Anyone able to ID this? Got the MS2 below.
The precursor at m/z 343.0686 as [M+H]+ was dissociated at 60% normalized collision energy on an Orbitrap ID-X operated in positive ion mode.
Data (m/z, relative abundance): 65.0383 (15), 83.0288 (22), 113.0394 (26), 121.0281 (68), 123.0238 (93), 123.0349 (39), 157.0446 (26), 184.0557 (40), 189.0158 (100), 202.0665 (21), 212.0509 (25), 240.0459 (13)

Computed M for [M+H]+: 343.0686 - 1.0073 = 342.0613
62 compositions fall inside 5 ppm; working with C15H10F4N2O3 (-4.2 ppm; RDBE 10).
Annotated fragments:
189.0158 C8H4F3O2+, loss of C7H7FN2O
184.0557 C12H7FN+, loss of C3H4F3NO3
123.0349 C6H4FN2+, loss of C9H7F3O3
123.0238 C7H4FO+, loss of C8H7F3N2O2
121.0281 C7H5O2+, loss of C8H6F4N2O
So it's NC(=O)c1cc(NC(=O)c2ccccc2OC(F)(F)F)ccc1F, which fits C15H10F4N2O3.
